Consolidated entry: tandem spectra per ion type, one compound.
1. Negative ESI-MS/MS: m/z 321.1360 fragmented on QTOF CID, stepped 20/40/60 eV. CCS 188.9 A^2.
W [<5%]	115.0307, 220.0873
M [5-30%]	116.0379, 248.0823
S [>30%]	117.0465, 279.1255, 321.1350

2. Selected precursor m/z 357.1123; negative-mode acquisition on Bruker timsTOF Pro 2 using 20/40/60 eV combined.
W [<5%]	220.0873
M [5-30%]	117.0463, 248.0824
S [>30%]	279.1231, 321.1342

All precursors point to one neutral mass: 322.1433 from 321.1360 as [M-H]-; 322.1429 from 357.1123 as [M+Cl]-.
Formula:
C18H18N4O2
Note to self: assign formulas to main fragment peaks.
from the [M-H]- precursor, 279.1255 C16H15N4O-; 248.0823 C15H10N3O-; 117.0465 C7H5N2-; 116.0379 C7H4N2-
What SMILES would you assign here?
CC(=O)N(C)Cc1ccccc1NC(=O)c1ccc2[nH]cnc2c1
